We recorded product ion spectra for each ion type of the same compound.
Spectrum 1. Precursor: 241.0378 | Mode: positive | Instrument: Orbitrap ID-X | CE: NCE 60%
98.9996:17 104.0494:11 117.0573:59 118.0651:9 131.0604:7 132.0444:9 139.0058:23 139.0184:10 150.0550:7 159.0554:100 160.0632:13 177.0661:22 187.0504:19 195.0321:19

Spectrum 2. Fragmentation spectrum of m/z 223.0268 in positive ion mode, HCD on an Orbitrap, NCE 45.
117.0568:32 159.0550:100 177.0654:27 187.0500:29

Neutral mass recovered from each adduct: 240.0305 from 241.0378 as [M+H]+; 240.0301 from 223.0268 as [M+H-H2O]+.
{"formula": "C10H9ClN2O3", "fragments": "from the [M+H]+ precursor, 195.0321 C9H8ClN2O+, 177.0661 C9H9N2O2+, 159.0554 C9H7N2O+, 139.0058 C6H4ClN2+, 117.0573 C8H7N+", "smiles": "N1CCN(c2cc(C(=O)O)ccc2Cl)C1=O"}
